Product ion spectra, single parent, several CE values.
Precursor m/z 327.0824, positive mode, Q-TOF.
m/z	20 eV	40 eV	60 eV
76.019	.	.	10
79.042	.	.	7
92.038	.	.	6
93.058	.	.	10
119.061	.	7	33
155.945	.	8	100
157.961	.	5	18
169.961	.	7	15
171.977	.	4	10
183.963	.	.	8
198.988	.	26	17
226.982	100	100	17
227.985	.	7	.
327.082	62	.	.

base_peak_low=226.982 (C8H8BrN2O+); base_peak_high=155.945 (C5H3BrN+)
Adduct	[M+H]+
Fragments	226.982 C8H8BrN2O+; 198.988 C7H8BrN2+; 169.961 C6H5BrN+; 157.961 C5H5BrN+; 155.945 C5H3BrN+; 119.061 C7H7N2+
Formula	C13H19BrN4O
Smiles	CN(C)c1ncc(Br)cc1C(=O)N1CCC(CN)C1
